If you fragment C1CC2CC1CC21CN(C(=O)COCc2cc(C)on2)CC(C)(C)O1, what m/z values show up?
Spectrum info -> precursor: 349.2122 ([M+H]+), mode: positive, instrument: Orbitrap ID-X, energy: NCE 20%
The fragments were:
	79.054;6 <C6H7+>
	107.085;14 <C8H11+>
	126.055;23 <C6H8NO2+>
	154.050;62 <C7H8NO3+>
	178.159;13 <C12H20N+>
	225.124;50 <C11H17N2O3+>
	243.134;7 <C11H19N2O4+>
	331.203;66 <C19H27N2O3+>
	349.213;100 <C19H29N2O4+>
